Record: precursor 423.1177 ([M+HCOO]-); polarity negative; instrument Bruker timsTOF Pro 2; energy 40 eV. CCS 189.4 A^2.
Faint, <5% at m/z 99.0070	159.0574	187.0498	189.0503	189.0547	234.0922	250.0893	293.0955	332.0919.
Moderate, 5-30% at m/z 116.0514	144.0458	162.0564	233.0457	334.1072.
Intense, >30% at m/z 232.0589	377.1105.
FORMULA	C19H17F3N2O3
SMILES	NC(=O)C1Cc2ccccc2N1C(=O)c1ccc(COCC(F)(F)F)cc1
NAME	(2S)-1-{4-[(2,2,2-trifluoroethoxy)methyl]benzoyl}-2,3-dihydro-1H-indole-2-carboxamide
